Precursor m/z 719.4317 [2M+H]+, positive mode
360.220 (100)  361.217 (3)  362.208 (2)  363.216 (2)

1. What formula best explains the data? C19H26FN5O
2. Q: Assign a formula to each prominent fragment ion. 360.220 C19H27FN5O+
3. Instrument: Bruker timsTOF Pro 2
4. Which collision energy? 20 eV
5. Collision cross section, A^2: 266.2
